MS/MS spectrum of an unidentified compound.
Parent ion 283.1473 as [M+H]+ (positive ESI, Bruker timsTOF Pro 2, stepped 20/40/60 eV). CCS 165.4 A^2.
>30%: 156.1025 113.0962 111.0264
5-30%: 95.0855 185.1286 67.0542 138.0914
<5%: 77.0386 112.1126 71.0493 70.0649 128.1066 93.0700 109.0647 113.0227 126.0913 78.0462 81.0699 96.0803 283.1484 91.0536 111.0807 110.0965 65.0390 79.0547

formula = C14H22N2O2S
smiles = Cc1ccsc1CNC(=O)N1CCC(CCCO)C1
